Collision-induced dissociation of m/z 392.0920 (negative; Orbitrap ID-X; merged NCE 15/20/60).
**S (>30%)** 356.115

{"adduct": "[M+Cl]-", "formula": "C20H15N5O2", "precursor_ion": "C20H15ClN5O2-", "fragments": "356.115 C20H14N5O2-", "neutral_losses": "ClH (hydrogen chloride) to 356.115", "smiles": "C#CCNC(=O)c1cc(-c2cccnc2)nc2c1cnn2Cc1ccco1"}
